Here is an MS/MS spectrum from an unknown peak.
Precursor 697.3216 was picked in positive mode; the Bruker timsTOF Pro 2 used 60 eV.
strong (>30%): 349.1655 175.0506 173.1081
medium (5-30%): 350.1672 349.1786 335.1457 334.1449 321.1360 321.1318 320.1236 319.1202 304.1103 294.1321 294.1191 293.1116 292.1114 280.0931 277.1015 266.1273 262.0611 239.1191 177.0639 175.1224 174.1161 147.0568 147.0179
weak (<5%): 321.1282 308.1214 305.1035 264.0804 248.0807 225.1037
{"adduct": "[2M+H]+", "neutral_mass": "348.1586", "formula": "C20H20N4O2", "rdbe": "13", "groups": "amide; aniline nitrogen; benzene ring; pyridine", "smiles": "CCc1noc2ncc(C(=O)N3CCN(C4CC4)c4ccccc43)cc12"}
